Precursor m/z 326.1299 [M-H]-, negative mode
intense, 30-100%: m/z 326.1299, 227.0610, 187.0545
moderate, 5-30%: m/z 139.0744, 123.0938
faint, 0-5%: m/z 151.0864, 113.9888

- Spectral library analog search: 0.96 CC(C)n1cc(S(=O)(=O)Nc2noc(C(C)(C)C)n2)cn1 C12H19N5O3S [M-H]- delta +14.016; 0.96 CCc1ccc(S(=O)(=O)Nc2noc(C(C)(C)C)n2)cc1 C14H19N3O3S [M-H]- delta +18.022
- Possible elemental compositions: C13H21N5O3S (+2.0 ppm), C11H23F2N5S2 (+2.7 ppm), C9H20F2N7O2P (-3.8 ppm), C13H18FN5O4 (+8.8 ppm), C9H23ClN7O2P (+9.9 ppm); 42 CHNOPSFCl formulas within 10 ppm
- Chemical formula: C13H21N5O3S
- Determine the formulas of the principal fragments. 187.0545 C7H11N2O2S-; 123.0938 C7H11N2-
- Write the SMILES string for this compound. CCC(C)n1cnc(S(=O)(=O)Nc2noc(C(C)(C)C)n2)c1
- Instrument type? Bruker timsTOF Pro 2
- CE: 20 eV
- CCS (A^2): 184.1
